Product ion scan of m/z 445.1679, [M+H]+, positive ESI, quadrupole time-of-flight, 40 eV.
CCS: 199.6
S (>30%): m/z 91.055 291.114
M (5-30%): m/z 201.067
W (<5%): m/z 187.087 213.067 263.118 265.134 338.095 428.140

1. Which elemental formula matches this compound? C25H21FN4O3
2. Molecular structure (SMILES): COc1cccc(-c2nn(Cc3ccccc3)cc2C(=O)Nc2ccc(F)c(C(N)=O)c2)c1
